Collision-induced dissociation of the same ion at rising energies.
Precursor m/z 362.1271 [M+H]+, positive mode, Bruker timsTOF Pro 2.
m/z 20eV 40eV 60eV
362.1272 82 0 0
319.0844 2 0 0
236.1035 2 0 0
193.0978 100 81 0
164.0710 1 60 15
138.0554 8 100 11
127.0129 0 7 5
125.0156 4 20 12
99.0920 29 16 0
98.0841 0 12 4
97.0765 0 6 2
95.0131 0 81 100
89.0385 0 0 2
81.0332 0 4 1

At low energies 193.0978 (C10H13N2O2+) dominates the spectrum; 95.0131 (C5H3O2+) does so at high energies.
Q: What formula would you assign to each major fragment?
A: 193.0978 C10H13N2O2+, 164.0710 C9H10NO2+, 138.0554 C7H8NO2+, 125.0156 C7H6Cl+, 99.0920 C5H11N2+, 98.0841 C5H10N2+, 95.0131 C5H3O2+
Q: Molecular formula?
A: C18H20ClN3O3
Q: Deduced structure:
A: c1(Cl)ccc(CNC(=O)CN2CCN(C(=O)c3ccco3)CC2)cc1
